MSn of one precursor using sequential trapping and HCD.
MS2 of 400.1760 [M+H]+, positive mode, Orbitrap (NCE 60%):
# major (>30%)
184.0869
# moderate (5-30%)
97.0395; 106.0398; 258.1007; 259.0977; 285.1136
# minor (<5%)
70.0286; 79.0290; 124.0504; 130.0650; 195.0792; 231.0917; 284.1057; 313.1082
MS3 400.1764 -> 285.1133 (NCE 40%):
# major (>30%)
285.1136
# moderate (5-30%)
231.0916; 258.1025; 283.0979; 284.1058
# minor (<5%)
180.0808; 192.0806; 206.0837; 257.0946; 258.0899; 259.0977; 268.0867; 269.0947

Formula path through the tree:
C23H22N5O2+ -(C5H9NO2)-> C18H13N4+
- Proposed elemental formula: C23H21N5O2
- Identity: N-[3-(MORPHOLINE-4-CARBONYL)PHENYL]-2-PHENYLIMIDAZO[1,2-A]PYRAZIN-3-AMINE
- 2D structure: O=C(c1cccc(Nc2c(-c3ccccc3)nc3cnccn23)c1)N1CCOCC1
